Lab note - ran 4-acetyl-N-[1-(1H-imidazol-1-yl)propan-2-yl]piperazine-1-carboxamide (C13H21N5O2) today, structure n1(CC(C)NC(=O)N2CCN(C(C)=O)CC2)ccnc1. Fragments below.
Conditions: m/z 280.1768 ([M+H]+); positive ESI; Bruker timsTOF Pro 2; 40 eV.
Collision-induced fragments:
strong (>30%): 101.0712 [C4H9N2O+] 112.0760 [C6H10NO+] 113.0715 [C5H9N2O+] 127.0872 [C6H11N2O+] 170.1295 [C8H16N3O+] 212.1400 [C10H18N3O2+]
medium (5-30%): 70.0652 [C4H8N+] 112.0876 [C5H10N3+]
